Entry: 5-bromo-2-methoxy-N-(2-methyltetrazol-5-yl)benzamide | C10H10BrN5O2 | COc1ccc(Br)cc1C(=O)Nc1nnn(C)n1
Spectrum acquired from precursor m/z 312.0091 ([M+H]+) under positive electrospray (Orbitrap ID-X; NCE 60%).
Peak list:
{"ions": [[78.046,19,"C6H6+"],[94.041,8],[156.965,5,"C6H6Br+"],[169.936,34,"C6H3BrO+"],[172.960,19,"C6H6BrO+"],[182.955,38],[212.955,100,"C8H6BrO2+"],[215.942,14]]}
